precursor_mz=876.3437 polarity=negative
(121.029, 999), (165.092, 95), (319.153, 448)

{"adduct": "[M+HCOO]-", "formula": "C45H53NO14", "fragments": "319.153 C18H23O5-, 165.092 C10H13O2-, 121.029 C7H5O2-", "class": "Prenol lipids / Diterpenoids", "name": "Cephalomannine", "smiles": "CC=C(C)C(=O)NC(c1ccccc1)C(O)C(=O)OC1CC2(O)C(OC(=O)c3ccccc3)C3C4(OC(C)=O)COC4CC(O)C3(C)C(=O)C(OC(C)=O)C(=C1C)C2(C)C", "instrument": "Orbitrap ID-X", "collision_energy": "NCE 60%"}
